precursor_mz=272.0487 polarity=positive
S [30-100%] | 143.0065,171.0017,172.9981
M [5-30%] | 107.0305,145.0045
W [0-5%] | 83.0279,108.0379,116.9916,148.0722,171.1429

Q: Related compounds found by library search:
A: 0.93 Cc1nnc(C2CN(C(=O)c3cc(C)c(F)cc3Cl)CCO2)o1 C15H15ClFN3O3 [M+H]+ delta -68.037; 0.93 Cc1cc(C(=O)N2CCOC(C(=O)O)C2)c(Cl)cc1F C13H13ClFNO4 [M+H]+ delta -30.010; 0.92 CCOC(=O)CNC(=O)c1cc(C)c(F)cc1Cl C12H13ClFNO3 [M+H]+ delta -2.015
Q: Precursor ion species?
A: [M+H]+
Q: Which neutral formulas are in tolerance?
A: C12H11ClFNO3 (+1.0 ppm), C11H3F2N7 (-1.4 ppm), C11H11FNO4P (+1.7 ppm), C15H10ClNO2 (+5.2 ppm), C8H4F3N7O (-5.6 ppm); 32 CHNOPSFCl formulas within 10 ppm
Q: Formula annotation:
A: C12H11ClFNO3
Q: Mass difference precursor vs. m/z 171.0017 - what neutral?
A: C4H7NO2
Q: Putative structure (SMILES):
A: Cc1cc(C(=O)NC2(C(=O)O)CC2)c(Cl)cc1F
Q: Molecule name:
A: 1-(2-chloro-4-fluoro-5-methylbenzamido)cyclopropane-1-carboxylic acid
Q: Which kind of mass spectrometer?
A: Bruker timsTOF Pro 2
Q: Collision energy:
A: 40 eV
Q: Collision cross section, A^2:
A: 152.9
